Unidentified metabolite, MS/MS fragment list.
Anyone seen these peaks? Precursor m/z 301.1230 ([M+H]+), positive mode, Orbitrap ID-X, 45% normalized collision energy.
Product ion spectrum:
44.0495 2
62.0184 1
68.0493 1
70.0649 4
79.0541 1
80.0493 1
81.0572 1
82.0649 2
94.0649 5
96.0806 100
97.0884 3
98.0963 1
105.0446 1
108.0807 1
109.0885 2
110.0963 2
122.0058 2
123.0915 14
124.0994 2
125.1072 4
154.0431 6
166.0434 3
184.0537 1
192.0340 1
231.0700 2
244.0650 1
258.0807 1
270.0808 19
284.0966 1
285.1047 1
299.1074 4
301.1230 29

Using [M+H]+, the arithmetic 301.1230 - 1.0073 gives 300.1157 Da for M.
Entry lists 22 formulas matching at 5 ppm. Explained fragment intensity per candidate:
C14H16N6S 0.0 ppm, 100%
C8H15F3N6O3 -0.2 ppm, 97%
C15H22Cl2N2 -0.9 ppm, 93%
C9H19F2N4O3P -1.9 ppm, 97%
C11H17FN6OS -3.8 ppm, 86%
C14H16N6S accounts for the largest share of fragment intensity and is selected (0.0 ppm, RDBE 10).
Formulas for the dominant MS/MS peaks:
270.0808 C13H12N5S+, loss of methylamine (CH5N)
97.0884 C6H11N+, loss of C8H6N5S
96.0806 C6H10N+, loss of C8H7N5S
70.0649 C4H8N+, loss of C10H9N5S
Solution: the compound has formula C14H16N6S and SMILES CN1CCC(c2nnc3sc(-c4ccncc4)nn23)CC1.
